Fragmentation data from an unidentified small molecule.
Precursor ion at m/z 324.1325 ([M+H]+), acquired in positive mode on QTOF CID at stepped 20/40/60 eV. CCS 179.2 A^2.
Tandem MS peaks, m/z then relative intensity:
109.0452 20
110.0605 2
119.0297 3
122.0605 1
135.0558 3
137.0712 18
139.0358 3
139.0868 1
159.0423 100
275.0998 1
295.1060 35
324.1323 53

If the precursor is [M+H]+, then M = 324.1325 - 1.0073 = 323.1252 Da.
10 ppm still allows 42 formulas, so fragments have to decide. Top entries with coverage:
C11H14FN9O2 -0.7 ppm, 98%
C11H22FN5OS2 +0.8 ppm, 97%
C16H16F3N3O +2.1 ppm, 100%
Taking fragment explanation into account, C16H16F3N3O ranks highest (+2.1 ppm; RDBE 9).
Main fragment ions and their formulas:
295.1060 C15H14F3N2O+, loss of CH3N
159.0423 C8H6F3+, loss of C8H11N3O
137.0712 C7H9N2O+, loss of C9H8F3N
119.0297 C8H4F+, loss of C8H13F2N3O
109.0452 C7H6F+, loss of C9H11F2N3O
Fragment-to-structure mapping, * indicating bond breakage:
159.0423 *Cc1cccc(C(F)(F)F)c1
This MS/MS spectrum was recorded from O=c1c2c(ncn1Cc1cccc(C(F)(F)F)c1)CCNCC2, which has the formula C16H16F3N3O.
